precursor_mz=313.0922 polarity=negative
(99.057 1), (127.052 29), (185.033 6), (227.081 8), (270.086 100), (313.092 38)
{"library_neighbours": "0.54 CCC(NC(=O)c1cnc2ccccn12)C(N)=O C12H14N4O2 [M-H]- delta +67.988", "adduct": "[M-H]-", "candidate_formulas": "C13H13F3N4O2 (+1.3 ppm), C11H18F3N2O3P (-3.9 ppm), C18H18O3S (+5.8 ppm); 55 CHNOPSFCl formulas within 10 ppm", "formula": "C13H13F3N4O2", "rdbe": "8", "name": "(2R)-2-{[2-(trifluoromethyl)imidazo[1,2-a]pyridin-6-yl]formamido}butanamide", "smiles": "CCC(NC(=O)c1ccc2nc(C(F)(F)F)cn2c1)C(N)=O", "instrument": "Bruker timsTOF Pro 2", "collision_energy": "20 eV", "ccs": "169.0"}
